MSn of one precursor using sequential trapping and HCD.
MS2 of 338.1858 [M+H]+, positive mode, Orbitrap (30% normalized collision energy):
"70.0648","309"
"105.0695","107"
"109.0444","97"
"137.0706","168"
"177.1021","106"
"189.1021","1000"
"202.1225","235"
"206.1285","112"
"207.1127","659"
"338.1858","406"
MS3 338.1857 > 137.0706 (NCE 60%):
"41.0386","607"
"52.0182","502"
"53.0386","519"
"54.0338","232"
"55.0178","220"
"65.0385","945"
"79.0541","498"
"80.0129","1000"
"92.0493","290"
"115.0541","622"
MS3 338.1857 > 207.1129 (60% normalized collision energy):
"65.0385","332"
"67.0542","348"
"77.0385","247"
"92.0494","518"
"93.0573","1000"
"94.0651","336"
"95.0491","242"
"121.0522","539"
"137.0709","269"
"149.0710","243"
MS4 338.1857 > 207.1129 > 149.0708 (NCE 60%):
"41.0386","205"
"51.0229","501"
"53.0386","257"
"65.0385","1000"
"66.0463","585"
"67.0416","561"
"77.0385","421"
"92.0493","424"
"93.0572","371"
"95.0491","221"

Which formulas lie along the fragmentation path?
C20H24N3O2+ -(C13H15NO)-> C7H9N2O+
Question: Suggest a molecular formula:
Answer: C20H23N3O2
Question: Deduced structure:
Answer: Cc1ccccc1CC(=O)N1CC(Cn2nc(C3CC3)ccc2=O)C1
